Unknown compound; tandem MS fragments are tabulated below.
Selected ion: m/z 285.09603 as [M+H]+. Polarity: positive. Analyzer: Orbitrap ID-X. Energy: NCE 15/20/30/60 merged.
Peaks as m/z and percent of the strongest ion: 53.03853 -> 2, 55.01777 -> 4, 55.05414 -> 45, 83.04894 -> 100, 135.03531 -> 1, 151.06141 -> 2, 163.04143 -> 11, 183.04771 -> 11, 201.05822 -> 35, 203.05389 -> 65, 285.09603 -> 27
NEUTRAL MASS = 284.0885
FORMULA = C12H11F3N4O
RDBE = 8
GROUPS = amide; pyridine; pyrazole; trifluoromethyl
SMILES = CC1CC1C(=O)Nc1n[nH]c2nc(C(F)(F)F)ccc12
